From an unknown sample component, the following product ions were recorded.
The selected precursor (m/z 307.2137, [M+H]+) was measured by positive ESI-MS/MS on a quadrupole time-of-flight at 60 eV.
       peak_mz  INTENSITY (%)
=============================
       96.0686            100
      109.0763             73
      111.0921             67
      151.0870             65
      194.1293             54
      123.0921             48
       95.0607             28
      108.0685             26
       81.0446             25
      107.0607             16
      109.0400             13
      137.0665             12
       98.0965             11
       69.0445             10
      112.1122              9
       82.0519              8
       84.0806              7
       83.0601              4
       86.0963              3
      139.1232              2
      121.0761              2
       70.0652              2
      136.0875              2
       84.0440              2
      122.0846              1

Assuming [M+H]+, subtracting the adduct gives 307.2137 - 1.0073 = 306.2064 Da for the neutral.
Entry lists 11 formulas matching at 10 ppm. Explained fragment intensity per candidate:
C9H26N10S +0.5 ppm, 70%
C16H26N4O2 +2.8 ppm, 96%
C11H27ClN8 +5.6 ppm, 58%
C9H23FN10O +7.8 ppm, 79%
C11H24F2N8 -9.1 ppm, 70%
C16H26N4O2 was retained as the molecular formula: +2.8 ppm, RDBE 6, best fragment agreement.
Here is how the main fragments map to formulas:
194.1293 C10H16N3O+, loss of C6H11NO
151.0870 C8H11N2O+, loss of C8H16N2O
123.0921 C7H11N2+, loss of C9H16N2O2
111.0921 C6H11N2+, loss of C10H16N2O2
109.0763 C6H9N2+, loss of C10H18N2O2
96.0686 C5H8N2+, loss of C11H19N2O2
95.0607 C5H7N2+, loss of C11H20N2O2
Bond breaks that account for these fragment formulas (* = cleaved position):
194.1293 *C(C)NC(=O)Cn1ccnc1C(C)C
151.0870 *C(=O)Cn1ccnc1C(C)C
123.0921 *Cn1ccnc1C(C)C
111.0921 *n1ccnc1C(C)C
Verdict: N-[1-oxo-1-(piperidin-1-yl)propan-2-yl]-2-[2-(propan-2-yl)-1H-imidazol-1-yl]acetamide, formula C16H26N4O2, SMILES CC(NC(=O)Cn1ccnc1C(C)C)C(=O)N1CCCCC1.
Stereochemistry: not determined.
